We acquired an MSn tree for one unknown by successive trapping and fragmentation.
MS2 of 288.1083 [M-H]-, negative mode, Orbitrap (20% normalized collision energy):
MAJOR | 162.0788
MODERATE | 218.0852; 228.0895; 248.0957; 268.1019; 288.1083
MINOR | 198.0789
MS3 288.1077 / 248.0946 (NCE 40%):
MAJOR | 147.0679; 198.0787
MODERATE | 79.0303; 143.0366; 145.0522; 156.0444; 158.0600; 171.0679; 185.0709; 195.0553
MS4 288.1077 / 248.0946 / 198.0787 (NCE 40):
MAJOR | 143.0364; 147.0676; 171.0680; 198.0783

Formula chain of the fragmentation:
C11H13F3N5O-, minus F2H2 gives C11H11FN5O-
Neutral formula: C11H14F3N5O. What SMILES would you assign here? Cc1nc(NC(CO)CC(F)(F)F)c2cnn(C)c2n1.
